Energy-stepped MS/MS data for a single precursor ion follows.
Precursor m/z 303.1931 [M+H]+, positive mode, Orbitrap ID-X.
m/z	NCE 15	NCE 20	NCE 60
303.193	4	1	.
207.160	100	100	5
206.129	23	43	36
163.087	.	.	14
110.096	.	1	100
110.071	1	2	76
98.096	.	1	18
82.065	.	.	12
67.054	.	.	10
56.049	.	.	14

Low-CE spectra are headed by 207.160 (C11H19N4+); high-CE spectra are headed by 110.096 (C7H12N+).
Q: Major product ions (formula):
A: 207.160 C11H19N4+, 206.129 C11H16N3O+, 163.087 C9H11N2O+, 110.096 C7H12N+, 110.071 C5H8N3+, 98.096 C6H12N+, 82.065 C5H8N+, 56.049 C3H6N+
Q: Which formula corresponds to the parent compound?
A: C15H22N6O
Q: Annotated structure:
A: Cc1nnc(CN2CCC(COc3ncccn3)CC2)n1C
